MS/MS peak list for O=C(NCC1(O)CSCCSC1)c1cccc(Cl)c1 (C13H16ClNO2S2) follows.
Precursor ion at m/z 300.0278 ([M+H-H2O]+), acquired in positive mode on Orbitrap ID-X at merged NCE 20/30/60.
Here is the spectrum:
#1 145.0137 [100]
#2 138.9946 [38]
#3 99.0262 [12]
#4 300.0278 [10]
#5 116.9829 [10]
#6 139.0062 [8]
#7 85.0107 [8]
#8 129.0106 [7]
#9 61.0106 [7]
#10 104.9829 [5]
#11 111.0262 [4]
